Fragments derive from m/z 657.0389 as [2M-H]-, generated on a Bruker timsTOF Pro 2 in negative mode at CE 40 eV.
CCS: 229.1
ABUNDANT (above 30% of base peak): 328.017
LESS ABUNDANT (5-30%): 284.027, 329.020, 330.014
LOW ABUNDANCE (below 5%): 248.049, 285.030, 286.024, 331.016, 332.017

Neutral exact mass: 329.0237. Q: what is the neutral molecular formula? C12H12ClN3O4S.
